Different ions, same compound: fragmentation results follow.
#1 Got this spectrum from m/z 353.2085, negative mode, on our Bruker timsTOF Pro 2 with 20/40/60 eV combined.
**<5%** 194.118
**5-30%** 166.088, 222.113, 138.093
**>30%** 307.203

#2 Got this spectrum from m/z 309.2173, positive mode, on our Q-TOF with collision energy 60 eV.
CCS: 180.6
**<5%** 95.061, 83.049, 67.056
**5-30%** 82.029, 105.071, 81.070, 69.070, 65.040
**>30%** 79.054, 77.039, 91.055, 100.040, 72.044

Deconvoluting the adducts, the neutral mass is 308.2103 from 353.2085 as [M+HCOO]-; 308.2100 from 309.2173 as [M+H]+.
Question: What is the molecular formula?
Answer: C17H28N2O3
Question: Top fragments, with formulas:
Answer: from the [M+H]+ precursor, 100.040 C4H6NO2+, 91.055 C7H7+, 79.054 C6H7+, 77.039 C6H5+, 72.044 C3H6NO+
Question: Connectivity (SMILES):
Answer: N(C(=O)CCC(=O)NC1CCCC1)C1CCOC(C2CC2)C1
